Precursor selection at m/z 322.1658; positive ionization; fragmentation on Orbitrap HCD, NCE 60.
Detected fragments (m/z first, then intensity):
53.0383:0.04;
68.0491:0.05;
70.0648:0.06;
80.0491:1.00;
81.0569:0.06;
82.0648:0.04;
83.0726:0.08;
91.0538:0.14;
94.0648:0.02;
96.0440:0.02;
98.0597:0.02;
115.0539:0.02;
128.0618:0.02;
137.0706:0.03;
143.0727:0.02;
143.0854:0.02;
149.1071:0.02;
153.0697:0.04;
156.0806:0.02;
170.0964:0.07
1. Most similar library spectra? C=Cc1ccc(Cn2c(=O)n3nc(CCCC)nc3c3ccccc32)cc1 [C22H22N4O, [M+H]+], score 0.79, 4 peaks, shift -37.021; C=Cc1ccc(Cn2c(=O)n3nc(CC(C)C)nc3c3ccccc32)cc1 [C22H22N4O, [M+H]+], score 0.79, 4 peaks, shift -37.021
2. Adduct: [M+H]+
3. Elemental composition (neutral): C18H19N5O
4. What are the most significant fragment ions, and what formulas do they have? 83.0726 C5H9N+, 80.0491 C5H6N+, 70.0648 C4H8N+
5. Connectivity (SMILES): c1cccn1CC(=O)N1CCC(n2cc(-c3ccccc3)nn2)C1
